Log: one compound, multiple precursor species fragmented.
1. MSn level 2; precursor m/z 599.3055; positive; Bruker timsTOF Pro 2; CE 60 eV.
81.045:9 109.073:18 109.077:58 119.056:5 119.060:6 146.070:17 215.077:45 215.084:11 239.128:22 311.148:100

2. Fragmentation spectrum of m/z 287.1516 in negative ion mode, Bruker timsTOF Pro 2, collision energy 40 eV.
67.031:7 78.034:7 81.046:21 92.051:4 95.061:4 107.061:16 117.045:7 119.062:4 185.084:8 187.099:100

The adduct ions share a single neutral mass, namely 288.1581 from 599.3055 as [2M+Na]+, 288.1589 from 287.1516 as [M-H]-.
Neutral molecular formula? C15H20N4O2. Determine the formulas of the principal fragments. from the [M-H]- precursor, 187.099 C10H11N4-; 185.084 C10H9N4-; 107.061 C6H7N2-; 81.046 C4H5N2-; 67.031 C3H3N2-. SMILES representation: CCn1ccnc1CN(CCC(=O)O)Cc1cccnc1.
